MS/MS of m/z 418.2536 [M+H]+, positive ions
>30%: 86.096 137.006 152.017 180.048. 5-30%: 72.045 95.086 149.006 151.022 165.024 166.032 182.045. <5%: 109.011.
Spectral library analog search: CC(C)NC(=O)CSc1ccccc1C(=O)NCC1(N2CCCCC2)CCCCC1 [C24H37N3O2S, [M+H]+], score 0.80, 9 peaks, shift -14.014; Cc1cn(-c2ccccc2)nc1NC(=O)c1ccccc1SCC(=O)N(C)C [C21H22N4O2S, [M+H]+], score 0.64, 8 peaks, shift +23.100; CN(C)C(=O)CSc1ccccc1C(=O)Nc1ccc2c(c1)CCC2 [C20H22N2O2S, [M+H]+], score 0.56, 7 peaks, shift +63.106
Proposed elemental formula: C23H35N3O2S
Report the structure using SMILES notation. C1(CNC(=O)c2ccccc2SCC(=O)N(C)C)(N2CCCCC2)CCCCC1
MS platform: Bruker timsTOF Pro 2
Which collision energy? 60 eV
Collision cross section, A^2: 200.2
